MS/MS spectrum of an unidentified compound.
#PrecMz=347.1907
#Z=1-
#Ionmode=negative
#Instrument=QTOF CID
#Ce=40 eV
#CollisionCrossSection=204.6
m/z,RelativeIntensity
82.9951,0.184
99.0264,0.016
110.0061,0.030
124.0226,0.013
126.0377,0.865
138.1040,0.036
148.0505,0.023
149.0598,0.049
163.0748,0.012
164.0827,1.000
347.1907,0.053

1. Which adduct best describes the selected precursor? [M-H]-
2. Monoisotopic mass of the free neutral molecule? 348.1984
3. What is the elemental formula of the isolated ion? C18H27N4OS-
4. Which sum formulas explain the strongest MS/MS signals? 164.0827 C8H10N3O-, 126.0377 C6H8NS-, 82.9951 C4H3S-
5. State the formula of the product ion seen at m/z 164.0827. C8H10N3O-
6. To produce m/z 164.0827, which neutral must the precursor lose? C10H17NS
7. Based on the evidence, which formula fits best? C18H28N4OS
8. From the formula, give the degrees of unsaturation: 7
9. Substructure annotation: urea; thiophene; pyrazole
10. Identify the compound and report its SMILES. CN(Cc1cccs1)C(=O)Nc1cc(C(C)(C)C)nn1C(C)(C)C
11. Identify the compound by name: 1-(1,3-di-tert-butyl-1H-pyrazol-5-yl)-3-methyl-3-[(thiophen-2-yl)methyl]urea
